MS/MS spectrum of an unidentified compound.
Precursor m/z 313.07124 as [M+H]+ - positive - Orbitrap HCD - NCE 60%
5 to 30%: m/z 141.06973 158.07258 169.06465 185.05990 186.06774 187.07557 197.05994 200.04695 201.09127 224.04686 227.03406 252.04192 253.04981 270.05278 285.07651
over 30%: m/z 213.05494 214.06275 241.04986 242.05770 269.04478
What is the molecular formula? C17H12O6. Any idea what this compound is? AFLATOXIN B1. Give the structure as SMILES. C1(=O)CCc2c1c(=O)oc1c3c(cc(OC)c21)OC1OC=CC31.
